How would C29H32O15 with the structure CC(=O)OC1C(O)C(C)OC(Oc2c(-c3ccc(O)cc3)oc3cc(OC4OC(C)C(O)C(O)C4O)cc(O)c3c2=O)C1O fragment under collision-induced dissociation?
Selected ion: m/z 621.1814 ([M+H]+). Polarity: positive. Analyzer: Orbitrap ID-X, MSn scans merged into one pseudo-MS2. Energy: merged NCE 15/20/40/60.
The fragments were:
#mz	RelativeIntensity [%]	ion
41.039	3	C3H5+
43.018	66	C2H3O+
45.034	6	C2H5O+
55.054	6	C4H7+
57.033	4	C3H5O+
71.049	13	C4H7O+
83.049	15	C5H7O+
85.028	29	C4H5O2+
87.044	3	C4H7O2+
111.044	38	C6H7O2+
113.060	7	C6H9O2+
117.055	3	C5H9O3+
121.028	5	C7H5O2+
129.054	25	C6H9O3+
153.018	7	C7H5O4+
165.018	4
171.065	30	C8H11O4+
189.076	71	C8H13O5+
287.055	100	C15H11O6+
433.113	10	C21H21O10+
